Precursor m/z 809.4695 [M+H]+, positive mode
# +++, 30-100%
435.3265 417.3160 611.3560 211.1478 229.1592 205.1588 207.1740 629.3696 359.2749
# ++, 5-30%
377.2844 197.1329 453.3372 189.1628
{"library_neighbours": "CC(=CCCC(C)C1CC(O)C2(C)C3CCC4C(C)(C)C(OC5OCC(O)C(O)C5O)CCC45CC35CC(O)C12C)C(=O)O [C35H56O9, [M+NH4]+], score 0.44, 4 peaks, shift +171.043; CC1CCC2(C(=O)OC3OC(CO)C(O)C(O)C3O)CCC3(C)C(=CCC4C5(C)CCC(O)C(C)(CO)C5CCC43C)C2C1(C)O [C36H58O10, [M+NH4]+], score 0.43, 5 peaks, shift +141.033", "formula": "C43H68O14", "precursor_ion": "C43H69O14+", "class": "Lipids and lipid-like molecules > Prenol lipids > Terpene glycosides", "np_class": "Terpenoids; Triterpenoids", "smiles": "CCC(C)C(=O)OC1C(O)C2(COC(C)=O)C(O)CC3(C)C(=CCC4C5(C)CCC(OC6OC(C(=O)O)C(O)C(O)C6O)C(C)(CO)C5CCC43C)C2CC1(C)C", "name": "Gymnemic acid II", "main_family": "Apocynaceae", "instrument": "Orbitrap ID-X", "collision_energy": "NCE 15"}
